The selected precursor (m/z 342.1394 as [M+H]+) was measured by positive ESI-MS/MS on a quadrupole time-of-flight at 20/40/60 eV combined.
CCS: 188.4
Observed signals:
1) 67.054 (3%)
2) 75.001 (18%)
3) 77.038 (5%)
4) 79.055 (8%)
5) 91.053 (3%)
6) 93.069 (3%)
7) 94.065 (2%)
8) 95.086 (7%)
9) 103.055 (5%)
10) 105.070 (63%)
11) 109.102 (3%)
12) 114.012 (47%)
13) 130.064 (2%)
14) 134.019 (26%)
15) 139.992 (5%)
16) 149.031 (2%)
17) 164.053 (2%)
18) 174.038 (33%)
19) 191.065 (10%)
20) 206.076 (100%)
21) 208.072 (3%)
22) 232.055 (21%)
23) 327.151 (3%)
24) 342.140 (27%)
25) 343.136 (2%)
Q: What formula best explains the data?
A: C17H19N5OS
Q: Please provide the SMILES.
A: Cc1ccc(Cc2nnc(NC(=O)NC3CCCC3C#N)s2)cc1
